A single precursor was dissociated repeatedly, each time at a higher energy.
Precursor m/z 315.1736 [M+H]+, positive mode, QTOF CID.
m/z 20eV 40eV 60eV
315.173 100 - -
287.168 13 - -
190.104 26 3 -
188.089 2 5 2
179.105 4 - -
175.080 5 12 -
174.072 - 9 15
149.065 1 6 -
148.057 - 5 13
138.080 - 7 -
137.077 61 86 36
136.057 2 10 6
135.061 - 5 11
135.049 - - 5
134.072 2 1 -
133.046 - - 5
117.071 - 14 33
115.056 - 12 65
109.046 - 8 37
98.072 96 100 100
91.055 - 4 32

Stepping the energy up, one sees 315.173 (C16H20FN6+) lose its lead to 98.072 (C4H8N3+).
FRAGMENTS	137.077 C9H10F+, 135.061 C9H8F+, 117.071 C9H9+, 115.056 C9H7+, 109.046 C7H6F+, 98.072 C4H8N3+, 91.055 C7H7+
FORMULA	C16H19FN6
SMILES	Cc1nc(C)n(Cc2cn(C(C)c3ccc(F)cc3C)nn2)n1
NAME	1-({1-[(1S)-1-(4-fluoro-2-methylphenyl)ethyl]-1H-1,2,3-triazol-4-yl}methyl)-3,5-dimethyl-1H-1,2,4-triazole
